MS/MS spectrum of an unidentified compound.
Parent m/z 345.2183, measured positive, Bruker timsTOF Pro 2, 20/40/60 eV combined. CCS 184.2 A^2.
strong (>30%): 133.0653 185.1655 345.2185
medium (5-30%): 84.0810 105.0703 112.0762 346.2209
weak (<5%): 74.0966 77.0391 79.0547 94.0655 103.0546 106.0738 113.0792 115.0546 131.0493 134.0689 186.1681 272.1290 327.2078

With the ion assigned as [M+H]+, the free molecule has mass 345.2183 - 1.0073 = 344.2110.
Candidates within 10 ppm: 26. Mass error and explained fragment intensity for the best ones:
C13H28N8OS +1.0 ppm, 84%
C20H28N2O3 +3.0 ppm, 90%
C14H29N6O2P +6.0 ppm, 84%
Final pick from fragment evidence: C20H28N2O3, at +3.0 ppm, RDBE 8.
Working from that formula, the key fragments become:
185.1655 C10H21N2O+, loss of C10H8O2
133.0653 C9H9O+, loss of C11H20N2O2
112.0762 C6H10NO+, loss of C14H19NO2
105.0703 C8H9+, loss of C12H20N2O3
84.0810 C5H10N+, loss of C15H19NO3; tetrahydropyridinium (piperidine type)
Give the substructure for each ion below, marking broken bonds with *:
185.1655 *N1CCC(C(=O)N(C)C(C)C)CC1
133.0653 *C1CCc2cccc(O)c21
84.0810 *C1CCN(*)CC1
These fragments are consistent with 1-(7-hydroxy-2,3-dihydro-1H-indene-1-carbonyl)-N-methyl-N-(propan-2-yl)piperidine-4-carboxamide, C20H28N2O3 (C1(C(=O)N2CCC(C(=O)N(C)C(C)C)CC2)CCc2cccc(O)c21).
